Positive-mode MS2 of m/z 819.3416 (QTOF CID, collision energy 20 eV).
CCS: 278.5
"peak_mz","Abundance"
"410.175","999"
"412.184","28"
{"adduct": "[2M+H]+", "formula": "C20H20FN7O2"}
